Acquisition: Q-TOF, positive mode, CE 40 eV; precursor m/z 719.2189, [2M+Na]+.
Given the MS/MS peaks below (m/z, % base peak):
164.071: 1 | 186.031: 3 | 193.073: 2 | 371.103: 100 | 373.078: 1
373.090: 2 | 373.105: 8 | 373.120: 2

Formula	C17H20N2O4S
Smiles	CC(=O)N1c2ccc(S(=O)(=O)N(C)Cc3ccoc3)cc2CC1C
